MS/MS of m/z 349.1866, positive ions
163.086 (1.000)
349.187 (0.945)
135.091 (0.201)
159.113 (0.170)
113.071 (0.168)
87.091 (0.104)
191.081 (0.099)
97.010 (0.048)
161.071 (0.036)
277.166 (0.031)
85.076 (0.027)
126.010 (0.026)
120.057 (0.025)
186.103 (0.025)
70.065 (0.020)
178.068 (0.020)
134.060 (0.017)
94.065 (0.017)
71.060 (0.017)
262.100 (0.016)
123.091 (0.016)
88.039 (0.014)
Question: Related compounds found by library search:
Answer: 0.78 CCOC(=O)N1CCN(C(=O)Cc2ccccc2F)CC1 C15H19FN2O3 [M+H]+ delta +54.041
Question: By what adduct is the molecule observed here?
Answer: [M+H]+
Question: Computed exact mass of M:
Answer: 348.1798
Question: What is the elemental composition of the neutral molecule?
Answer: C17H24N4O4
Question: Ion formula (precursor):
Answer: C17H25N4O4+
Question: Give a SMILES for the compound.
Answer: CCOC(=O)N1CCN(C(=O)C2CCc3nn(C)c(=O)cc3C2)CC1
Question: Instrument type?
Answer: Orbitrap ID-X
Question: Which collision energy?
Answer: NCE 20/45/60 merged
